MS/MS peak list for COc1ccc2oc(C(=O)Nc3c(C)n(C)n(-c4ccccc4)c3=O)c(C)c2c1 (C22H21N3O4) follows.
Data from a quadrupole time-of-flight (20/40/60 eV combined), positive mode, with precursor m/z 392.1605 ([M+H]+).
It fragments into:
[
pico m/z 392.1613, int. 0.46 "C22H22N3O4+"
pico m/z 374.1513, int. 0.30 "C22H20N3O3+"
pico m/z 189.0560, int. 1.00 "C11H9O3+"
pico m/z 161.0606, int. 0.02 "C10H9O2+"
pico m/z 133.0656, int. 0.19 "C9H9O+"
pico m/z 118.0421, int. 0.04
]
Ion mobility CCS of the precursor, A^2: 199.1
